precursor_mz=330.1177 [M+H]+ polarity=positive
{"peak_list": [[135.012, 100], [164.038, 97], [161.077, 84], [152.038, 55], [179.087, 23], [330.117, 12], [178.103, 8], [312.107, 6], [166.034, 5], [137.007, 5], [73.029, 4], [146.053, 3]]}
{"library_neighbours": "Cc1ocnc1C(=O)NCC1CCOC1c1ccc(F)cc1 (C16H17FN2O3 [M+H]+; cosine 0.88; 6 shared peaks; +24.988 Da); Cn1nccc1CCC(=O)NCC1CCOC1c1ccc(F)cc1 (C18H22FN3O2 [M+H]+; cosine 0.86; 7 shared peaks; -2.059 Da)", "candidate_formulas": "C15H20FNO4S (+2.2 ppm), C15H23NO3S2 (-4.6 ppm), C10H15N7O6 (+6.2 ppm), C8H12F5N9 (-9.6 ppm); 55 CHNOPSFCl formulas within 10 ppm", "formula": "C15H20FNO4S", "fragments": "312.107 C15H19FNO3S+; 179.087 C11H12FO+; 178.103 C11H13FN+; 164.038 C5H10NO3S+; 161.077 C11H10F+; 152.038 C4H10NO3S+; 146.053 C10H7F+; 135.012 C4H7O3S+", "smiles": "CS(=O)(=O)CCC(=O)NCC1CCOC1c1ccc(F)cc1", "instrument": "Bruker timsTOF Pro 2", "collision_energy": "20 eV", "ccs": "174.5"}
